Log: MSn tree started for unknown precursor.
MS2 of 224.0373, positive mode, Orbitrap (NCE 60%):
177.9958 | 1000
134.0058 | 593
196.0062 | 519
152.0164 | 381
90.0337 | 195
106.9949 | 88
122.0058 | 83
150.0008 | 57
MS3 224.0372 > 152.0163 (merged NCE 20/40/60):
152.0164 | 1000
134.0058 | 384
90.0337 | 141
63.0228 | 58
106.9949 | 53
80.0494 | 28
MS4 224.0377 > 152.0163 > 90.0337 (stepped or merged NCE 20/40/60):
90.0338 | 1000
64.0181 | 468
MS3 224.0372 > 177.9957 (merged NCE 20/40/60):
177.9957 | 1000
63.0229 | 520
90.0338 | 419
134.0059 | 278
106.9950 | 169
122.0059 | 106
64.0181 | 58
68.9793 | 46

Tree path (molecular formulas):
C10H10NO3S+ -(C3H4O2)-> C7H6NOS+ -(CH2OS)-> C6H4N+
C10H10NO3S+ -(C2H6O)-> C8H4NO2S+
1. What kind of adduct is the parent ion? [M+H]+
2. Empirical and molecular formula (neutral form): C10H9NO3S
3. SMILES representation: OC(=O)c1cc2c(OCC)ccnc2s1
